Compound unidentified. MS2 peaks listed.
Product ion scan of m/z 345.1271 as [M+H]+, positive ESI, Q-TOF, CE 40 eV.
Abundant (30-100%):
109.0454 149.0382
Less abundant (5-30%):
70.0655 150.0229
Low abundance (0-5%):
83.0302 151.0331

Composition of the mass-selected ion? C15H22FN2O4S+
What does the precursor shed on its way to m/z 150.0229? C11H14FNO
Suggest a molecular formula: C15H21FN2O4S
Functional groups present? carboxylic acid; sulfonamide; benzene ring; pyrrolidine; aryl fluoride
Translate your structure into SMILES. CCC(Cc1ccc(F)cc1)NS(=O)(=O)N1CCCC1C(=O)O
